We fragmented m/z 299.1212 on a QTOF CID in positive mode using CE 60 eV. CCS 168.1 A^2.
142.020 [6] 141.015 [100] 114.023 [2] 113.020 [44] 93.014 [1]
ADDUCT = [M+H]+
NEUTRAL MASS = 298.1129
FORMULA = C14H16F2N2O3
PRECURSOR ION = C14H17F2N2O3+
SMILES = C(CC(=O)O)N1CCN(C(=O)c2c(F)cccc2F)CC1
